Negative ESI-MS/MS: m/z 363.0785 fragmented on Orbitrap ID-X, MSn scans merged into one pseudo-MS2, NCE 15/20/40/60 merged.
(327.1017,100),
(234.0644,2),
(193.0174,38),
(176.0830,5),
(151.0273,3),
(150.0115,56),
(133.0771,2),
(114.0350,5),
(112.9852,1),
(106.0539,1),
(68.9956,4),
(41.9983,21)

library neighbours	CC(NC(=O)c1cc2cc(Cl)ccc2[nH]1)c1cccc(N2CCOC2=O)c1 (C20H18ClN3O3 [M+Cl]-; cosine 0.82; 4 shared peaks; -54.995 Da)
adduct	[M+Cl]-
formula	C17H17ClN4O
diagnostic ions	41.9983 = cyanate
smiles	O=C(c1cc2cc(Cl)ccc2[nH]1)N1CCCCC1c1ncc[nH]1
name	5-chloro-2-[2-(1H-imidazol-2-yl)piperidine-1-carbonyl]-1H-indole
